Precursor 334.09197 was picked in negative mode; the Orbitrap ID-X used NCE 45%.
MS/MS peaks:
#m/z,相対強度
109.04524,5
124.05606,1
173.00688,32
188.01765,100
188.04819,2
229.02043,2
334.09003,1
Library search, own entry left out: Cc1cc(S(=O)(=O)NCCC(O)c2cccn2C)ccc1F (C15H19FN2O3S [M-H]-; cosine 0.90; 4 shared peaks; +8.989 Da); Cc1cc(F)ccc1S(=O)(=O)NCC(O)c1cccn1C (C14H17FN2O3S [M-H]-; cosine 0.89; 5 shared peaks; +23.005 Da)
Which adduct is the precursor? [M-H]-
Formulas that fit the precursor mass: C17H18FNO3S (+0.3 ppm), C15H20F3NS2 (+1.0 ppm), C17H16ClF2N3 (-2.5 ppm); 36 CHNOPSFCl formulas within 5 ppm
From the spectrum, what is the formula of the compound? C17H18FNO3S
Molecular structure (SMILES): Cc1cc(F)ccc1S(=O)(=O)NCC1(O)Cc2ccccc2C1
